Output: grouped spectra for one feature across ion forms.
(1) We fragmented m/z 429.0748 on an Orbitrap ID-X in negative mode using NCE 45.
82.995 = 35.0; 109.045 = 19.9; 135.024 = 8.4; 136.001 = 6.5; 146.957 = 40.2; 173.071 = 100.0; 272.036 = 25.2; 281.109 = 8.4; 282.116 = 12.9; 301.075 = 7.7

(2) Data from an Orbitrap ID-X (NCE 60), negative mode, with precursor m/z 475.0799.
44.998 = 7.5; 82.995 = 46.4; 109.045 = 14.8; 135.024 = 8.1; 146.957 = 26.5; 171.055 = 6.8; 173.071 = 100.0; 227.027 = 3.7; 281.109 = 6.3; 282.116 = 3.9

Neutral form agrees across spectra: 430.0821 from 429.0748 as [M-H]-; 430.0817 from 475.0799 as [M+HCOO]-.
Formula	C21H19FN2O3S2
Fragments	from the [M+HCOO]- precursor, 82.995 C4H3S-
Smiles	O=C(Cc1ccc(F)cc1)Nc1ccc2c(c1)N(S(=O)(=O)c1cccs1)CCC2
